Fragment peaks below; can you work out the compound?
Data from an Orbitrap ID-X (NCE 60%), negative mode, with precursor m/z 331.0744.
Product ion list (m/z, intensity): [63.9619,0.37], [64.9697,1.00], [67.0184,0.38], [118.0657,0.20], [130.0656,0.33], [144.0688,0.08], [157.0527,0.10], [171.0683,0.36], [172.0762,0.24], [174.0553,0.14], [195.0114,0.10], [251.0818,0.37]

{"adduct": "[M-H]-", "neutral_mass": "332.0831", "precursor_ion": "C16H15N2O4S-", "fragments": "172.0762 C11H10NO-; 130.0656 C9H8N-; 67.0184 C4H3O-; 64.9697 HO2S-; 63.9619 O2S-", "formula": "C16H16N2O4S", "rdbe": "10", "groups": "sulfonamide; benzene ring; furan", "smiles": "Cc1noc(C)c1-c1ccc(S(=O)(=O)NCc2ccco2)cc1", "name": "4-(3,5-DIMETHYL-1,2-OXAZOL-4-YL)-N-[(FURAN-2-YL)METHYL]BENZENE-1-SULFONAMIDE"}
